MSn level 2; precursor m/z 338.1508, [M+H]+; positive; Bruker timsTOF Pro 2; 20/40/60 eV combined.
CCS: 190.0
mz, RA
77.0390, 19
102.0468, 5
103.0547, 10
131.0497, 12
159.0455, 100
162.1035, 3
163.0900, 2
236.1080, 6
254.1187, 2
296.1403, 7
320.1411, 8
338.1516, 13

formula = C19H19N3O3
groups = amide; alcohol; benzene ring; pyrrolidine; alkyne
smiles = Cc1nnc(C23CCC2CCN3C(=O)c2cccc(C#CCO)c2)o1
